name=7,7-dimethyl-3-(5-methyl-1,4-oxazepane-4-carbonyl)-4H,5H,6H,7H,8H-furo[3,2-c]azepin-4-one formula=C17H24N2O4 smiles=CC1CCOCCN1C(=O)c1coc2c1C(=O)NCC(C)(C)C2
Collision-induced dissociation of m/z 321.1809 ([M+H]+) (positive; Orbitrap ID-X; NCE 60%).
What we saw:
>30% | 207.0651 [C11H11O4+]	206.0811 [C11H12NO3+]	161.0596 [C10H9O2+]
5-30% | 189.0546 [C11H9O3+]	164.0342 [C8H6NO3+]	150.0185 [C7H4NO3+]	133.0648 [C9H9O+]	105.0698 [C8H9+]
